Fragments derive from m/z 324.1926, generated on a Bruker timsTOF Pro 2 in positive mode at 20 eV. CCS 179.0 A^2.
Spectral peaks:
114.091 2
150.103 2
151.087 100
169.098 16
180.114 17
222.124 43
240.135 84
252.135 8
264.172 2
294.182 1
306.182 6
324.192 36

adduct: [M+H]+
precursor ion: C16H26N3O4+
fragments: 240.135 C11H18N3O3+, 222.124 C11H16N3O2+, 151.087 C8H11N2O+
formula: C16H25N3O4
rdbe: 6
smiles: CC(C)c1cc(C(=O)N(CCC(=O)O)C2CCOCC2)nn1C
